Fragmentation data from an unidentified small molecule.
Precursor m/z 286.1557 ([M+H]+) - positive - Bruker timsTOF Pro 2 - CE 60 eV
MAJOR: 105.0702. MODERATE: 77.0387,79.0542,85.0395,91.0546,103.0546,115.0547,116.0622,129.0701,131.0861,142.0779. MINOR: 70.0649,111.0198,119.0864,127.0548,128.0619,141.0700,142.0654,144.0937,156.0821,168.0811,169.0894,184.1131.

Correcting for [M+H]+, the parent compound comes out at 286.1557 - 1.0073 = 285.1484 Da.
A 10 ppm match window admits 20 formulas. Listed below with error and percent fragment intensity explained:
C13H20FN3O3 -1.6 ppm, 84%
C16H19N3O2 +2.4 ppm, 100%
C9H16FN9O +7.9 ppm, 99%
C13H23N3O2S -9.4 ppm, 81%
For C16H19N3O2, m/z 111.0198 corresponds to C4H3N2O2+; C9H16FN9O offers no such fragment.
Scoring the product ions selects C16H19N3O2 (mass error +2.4 ppm, RDBE 9).
Peak-by-peak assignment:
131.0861 C10H11+, loss of C6H9N3O2
129.0701 C10H9+, loss of C6H11N3O2
115.0547 C9H7+, loss of C7H13N3O2
105.0702 C8H9+, loss of C8H11N3O2
103.0546 C8H7+, loss of C8H13N3O2
91.0546 C7H7+, loss of C9H13N3O2; benzyl/tropylium
85.0395 C3H5N2O+, loss of C13H15NO
79.0542 C6H7+, loss of C10H13N3O2
77.0387 C6H5+, loss of C10H15N3O2; phenyl
Rough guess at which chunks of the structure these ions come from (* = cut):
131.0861 *CC(*)Cc1ccc(C)cc1
129.0701 *CC(*)Cc1ccc(C)cc1
115.0547 *C(*)Cc1ccc(C)cc1
105.0702 *Cc1ccc(C)cc1
The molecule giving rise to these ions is Cc1ccc(CC2CCCN2C(=O)Nc2ccon2)cc1 (C16H19N3O2).
